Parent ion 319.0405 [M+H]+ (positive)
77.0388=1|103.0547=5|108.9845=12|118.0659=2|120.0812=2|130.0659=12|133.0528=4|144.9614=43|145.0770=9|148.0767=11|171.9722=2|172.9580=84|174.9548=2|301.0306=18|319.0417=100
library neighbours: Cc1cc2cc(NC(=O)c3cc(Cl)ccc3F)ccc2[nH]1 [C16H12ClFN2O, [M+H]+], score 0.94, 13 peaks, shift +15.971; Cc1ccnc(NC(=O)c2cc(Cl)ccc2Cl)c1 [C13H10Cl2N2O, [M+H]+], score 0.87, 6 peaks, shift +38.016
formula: C16H12Cl2N2O
rdbe: 11
smiles: Cc1cc2cc(NC(=O)c3cc(Cl)ccc3Cl)ccc2[nH]1
name: 2,5-dichloro-N-(2-methyl-1H-indol-5-yl)benzamide
instrument: Bruker timsTOF Pro 2
collision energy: stepped 20/40/60 eV
ccs: 172.8
